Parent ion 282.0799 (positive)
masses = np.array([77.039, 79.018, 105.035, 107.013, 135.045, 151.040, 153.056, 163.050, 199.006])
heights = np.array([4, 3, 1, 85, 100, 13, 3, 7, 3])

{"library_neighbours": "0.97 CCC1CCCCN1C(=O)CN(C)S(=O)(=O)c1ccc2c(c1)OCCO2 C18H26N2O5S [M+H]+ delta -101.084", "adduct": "[M+H-H2O]+", "neutral_mass": "299.0827", "candidate_formulas": "C13H17NO5S (+1.5 ppm), C11H19F2NO2S2 (+2.2 ppm), C14H13N5OS (-3.0 ppm); 39 CHNOPSFCl formulas within 10 ppm", "formula": "C13H17NO5S", "diagnostic_ions": "77.039 = phenyl", "smiles": "CN(C1(CO)CC1)S(=O)(=O)c1ccc2c(c1)OCCO2", "instrument": "Bruker timsTOF Pro 2", "collision_energy": "40 eV", "ccs": "160.6"}
